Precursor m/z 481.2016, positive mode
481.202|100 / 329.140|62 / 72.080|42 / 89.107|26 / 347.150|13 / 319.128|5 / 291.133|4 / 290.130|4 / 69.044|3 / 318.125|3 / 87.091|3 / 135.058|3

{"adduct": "[M+H]+", "candidate_formulas": "C24H28N6O3S (-0.1 ppm), C15H30FN10O3PS (-0.3 ppm), C24H25F5N4O (-1.1 ppm), C20H31ClF2N4O5 (-1.6 ppm); 146 CHNOPSFCl formulas within 5 ppm", "formula": "C24H28N6O3S", "fragments": "329.140 C20H17N4O+; 89.107 C4H13N2+; 72.080 C4H10N+", "smiles": "Cc1cc2cc(Oc3ccnc(Nc4cccc(CS(=O)(=O)NCCN(C)C)c4)n3)ccc2[nH]1", "name": "Sulfatinib", "instrument": "Orbitrap ID-X", "collision_energy": "20% (normalized)"}
